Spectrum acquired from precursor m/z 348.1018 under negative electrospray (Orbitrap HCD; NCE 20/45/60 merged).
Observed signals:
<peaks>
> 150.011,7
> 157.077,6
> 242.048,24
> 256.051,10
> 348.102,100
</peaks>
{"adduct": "[M-H]-", "formula": "C19H16ClN5", "smiles": "N(Cc1cccnc1)c1cc(C)nc2c(-c3ccc(Cl)cc3)cnn12"}
